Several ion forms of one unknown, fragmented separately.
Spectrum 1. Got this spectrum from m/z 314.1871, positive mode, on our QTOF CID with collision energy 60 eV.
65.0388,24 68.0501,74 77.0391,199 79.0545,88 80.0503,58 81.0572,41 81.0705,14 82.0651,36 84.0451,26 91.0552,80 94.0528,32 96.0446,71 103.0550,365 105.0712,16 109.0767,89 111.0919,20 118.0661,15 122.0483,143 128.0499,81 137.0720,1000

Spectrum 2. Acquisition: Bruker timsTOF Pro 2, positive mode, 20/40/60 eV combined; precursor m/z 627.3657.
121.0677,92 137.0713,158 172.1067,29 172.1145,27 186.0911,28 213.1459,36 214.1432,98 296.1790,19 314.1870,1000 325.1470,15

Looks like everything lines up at 313.1798 from 314.1871 as [M+H]+, 313.1792 from 627.3657 as [2M+H]+ neutral.
Question: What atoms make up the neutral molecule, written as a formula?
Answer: C18H23N3O2
Question: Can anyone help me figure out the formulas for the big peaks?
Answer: from the [2M+H]+ precursor, 314.1870 C18H24N3O2+; 137.0713 C7H9N2O+
Question: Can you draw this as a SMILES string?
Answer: Cc1c(C(=O)N2CC(C)OC(c3ccccc3)C2)c(C)nn1C
